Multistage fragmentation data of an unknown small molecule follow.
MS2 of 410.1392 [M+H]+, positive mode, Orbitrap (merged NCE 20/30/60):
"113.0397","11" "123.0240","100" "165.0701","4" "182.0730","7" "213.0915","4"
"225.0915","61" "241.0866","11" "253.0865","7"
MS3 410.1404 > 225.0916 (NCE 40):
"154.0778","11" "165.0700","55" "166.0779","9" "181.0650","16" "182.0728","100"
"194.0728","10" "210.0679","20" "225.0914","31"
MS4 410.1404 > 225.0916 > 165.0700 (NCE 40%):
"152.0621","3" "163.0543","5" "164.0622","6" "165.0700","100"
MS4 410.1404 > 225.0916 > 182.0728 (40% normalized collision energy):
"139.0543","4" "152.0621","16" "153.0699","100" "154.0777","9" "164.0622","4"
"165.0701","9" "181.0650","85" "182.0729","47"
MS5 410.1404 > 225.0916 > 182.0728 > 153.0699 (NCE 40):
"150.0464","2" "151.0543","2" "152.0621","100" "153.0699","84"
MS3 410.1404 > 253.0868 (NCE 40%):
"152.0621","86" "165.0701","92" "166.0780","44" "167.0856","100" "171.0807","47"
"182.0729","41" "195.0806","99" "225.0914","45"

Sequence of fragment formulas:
C23H21FNO5+ -(C8H8FNO3)-> C15H13O2+ -(C2H4O2)-> C13H9+
C23H21FNO5+ -(C8H8FNO3)-> C15H13O2+ -(C2H3O)-> C13H10O+ -(CHO)-> C12H9+
Identify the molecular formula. C23H20FNO5. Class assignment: Benzenoids / Naphthalenes. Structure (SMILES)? COc1ccc2cc(OCC3(C(=O)O)CN(C(=O)c4ccc(F)cc4)C3)ccc2c1.
